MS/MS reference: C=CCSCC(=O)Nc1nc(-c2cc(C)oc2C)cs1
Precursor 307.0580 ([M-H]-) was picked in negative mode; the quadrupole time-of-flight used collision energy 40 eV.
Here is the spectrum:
> 30 %: 151.0335 [C7H7N2S-]	193.0440 [C9H9N2OS-]. 5–30 %: 135.0554	150.0260 [C7H6N2S-]	159.0559. ≤ 5 %: 81.0439	92.0529	117.0457	117.0481	135.0621	145.0379	147.0598.
